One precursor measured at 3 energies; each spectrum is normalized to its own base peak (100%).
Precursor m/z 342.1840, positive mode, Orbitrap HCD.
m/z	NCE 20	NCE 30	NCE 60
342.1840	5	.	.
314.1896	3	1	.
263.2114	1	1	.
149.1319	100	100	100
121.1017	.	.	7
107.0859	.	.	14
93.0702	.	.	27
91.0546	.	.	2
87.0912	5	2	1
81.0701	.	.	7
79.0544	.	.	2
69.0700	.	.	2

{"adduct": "[M+H]+", "fragments": "149.1319 C11H17+, 107.0859 C8H11+, 93.0702 C7H9+", "formula": "C16H27N3O3S", "smiles": "CC12CC3CC(C1)CC(C(=O)N1CCN(S(N)(=O)=O)CC1)(C3)C2"}
